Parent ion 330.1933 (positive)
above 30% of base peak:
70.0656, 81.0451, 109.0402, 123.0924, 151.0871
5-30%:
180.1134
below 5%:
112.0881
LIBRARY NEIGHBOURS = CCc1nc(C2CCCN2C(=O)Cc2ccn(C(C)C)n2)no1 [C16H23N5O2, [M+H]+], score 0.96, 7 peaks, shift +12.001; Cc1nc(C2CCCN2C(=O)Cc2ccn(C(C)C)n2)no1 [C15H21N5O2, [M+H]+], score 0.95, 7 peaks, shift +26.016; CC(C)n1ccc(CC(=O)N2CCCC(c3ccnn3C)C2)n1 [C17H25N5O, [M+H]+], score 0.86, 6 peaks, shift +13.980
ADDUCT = [M+H]+
NEUTRAL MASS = 329.1852
FORMULA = C17H23N5O2
FRAGMENTS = 180.1134 C9H14N3O+; 151.0871 C8H11N2O+; 123.0924 C7H11N2+; 112.0881 C5H10N3+; 109.0402 C5H5N2O+; 81.0451 C4H5N2+; 70.0656 C4H8N+
NAME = 1-[2-(5-cyclopropyl-1,2,4-oxadiazol-3-yl)pyrrolidin-1-yl]-2-[1-(propan-2-yl)-1H-pyrazol-3-yl]ethan-1-one
SMILES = CC(C)n1ccc(CC(=O)N2CCCC2c2noc(C3CC3)n2)n1
INSTRUMENT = Bruker timsTOF Pro 2
COLLISION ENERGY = 40 eV
CCS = 183.1
